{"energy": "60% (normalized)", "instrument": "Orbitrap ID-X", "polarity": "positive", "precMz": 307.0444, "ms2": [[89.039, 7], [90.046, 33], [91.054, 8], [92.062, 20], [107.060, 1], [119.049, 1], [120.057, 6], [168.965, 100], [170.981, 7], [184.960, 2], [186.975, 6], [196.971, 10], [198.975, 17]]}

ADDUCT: [M+H]+
FORMULA: C14H15BrN2O
SMILES: COc1ccc(Br)cc1CNCc1ccccn1
